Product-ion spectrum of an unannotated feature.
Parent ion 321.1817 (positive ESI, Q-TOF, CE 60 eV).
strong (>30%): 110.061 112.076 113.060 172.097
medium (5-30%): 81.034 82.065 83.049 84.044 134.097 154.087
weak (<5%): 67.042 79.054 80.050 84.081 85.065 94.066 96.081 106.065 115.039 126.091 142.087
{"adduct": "[M+H]+", "neutral_mass": "320.1736", "fragments": "172.097 C8H14NO3+, 113.060 C6H9O2+, 112.076 C6H10NO+, 110.061 C6H8NO+, 81.034 C5H5O+", "formula": "C17H24N2O4", "rdbe": "7", "groups": "ester; amide; alcohol; methoxy; tertiary amine; benzene ring; piperidine", "smiles": "CCc1cccc(NC(=O)CN2CCC(O)(C(=O)OC)CC2)c1"}
